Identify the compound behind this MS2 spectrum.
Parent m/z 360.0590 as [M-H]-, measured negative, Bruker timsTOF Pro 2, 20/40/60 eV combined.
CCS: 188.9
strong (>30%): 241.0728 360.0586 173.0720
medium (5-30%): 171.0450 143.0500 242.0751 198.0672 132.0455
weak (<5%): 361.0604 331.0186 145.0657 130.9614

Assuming [M-H]-, what neutral mass results? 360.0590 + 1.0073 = 361.0663 Da.
Mass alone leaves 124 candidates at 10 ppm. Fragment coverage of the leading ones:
C12H19ClF3N3S2 +0.5 ppm, 97%
C15H15N5O2S2 -1.2 ppm, 97%
C9H14F3N5O5S -1.4 ppm, 97%
Fragment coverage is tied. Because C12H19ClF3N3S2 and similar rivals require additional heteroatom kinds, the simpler C15H15N5O2S2 is chosen (-1.2 ppm; RDBE 11).
Fragment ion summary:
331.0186 C13H9N5O2S2-, loss of C2H5
198.0672 C11H8N3O-, loss of C4H6N2OS2
173.0720 C10H9N2O-, loss of C5H5N3OS2
Cleaved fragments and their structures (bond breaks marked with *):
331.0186 *Sc1nnc(NC(=O)c2cc(-c3cc(C)ccc3O)n[nH]2)s1
198.0672 *NC(=O)c1cc(-c2cc(C)ccc2*)n[nH]1
173.0720 *c1cc(-c2cc(C)ccc2O)n[nH]1
In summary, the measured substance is CCSc1nnc(NC(=O)c2cc(-c3cc(C)ccc3O)n[nH]2)s1, of composition C15H15N5O2S2.
Isomers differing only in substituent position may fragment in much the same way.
